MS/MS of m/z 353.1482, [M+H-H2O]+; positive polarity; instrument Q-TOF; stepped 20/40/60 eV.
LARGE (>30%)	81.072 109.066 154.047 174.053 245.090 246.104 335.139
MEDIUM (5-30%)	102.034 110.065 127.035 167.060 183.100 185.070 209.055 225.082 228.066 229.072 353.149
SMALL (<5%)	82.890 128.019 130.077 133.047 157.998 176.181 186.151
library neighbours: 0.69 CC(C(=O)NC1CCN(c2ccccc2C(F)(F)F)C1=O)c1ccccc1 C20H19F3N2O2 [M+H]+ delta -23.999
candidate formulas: C15H22F4N2O4 (-0.2 ppm), C11H21F3N8OS (+1.0 ppm), C18H21F3N2O3 (+2.9 ppm), C16H18N8O3 (+3.5 ppm), C26H20F2 (-4.9 ppm); 85 CHNOPSFCl formulas within 10 ppm
formula: C18H21F3N2O3
fragments: 335.139 C18H18F3N2O+; 245.090 C11H12F3N2O+; 174.053 C8H7F3N+; 154.047 C8H6F2N+; 81.072 C6H9+
neutral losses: H2O (water) to 335.139
name: 2-(1-hydroxycyclopentyl)-N-{2-oxo-1-[2-(trifluoromethyl)phenyl]pyrrolidin-3-yl}acetamide
smiles: O=C(CC1(O)CCCC1)NC1CCN(c2ccccc2C(F)(F)F)C1=O
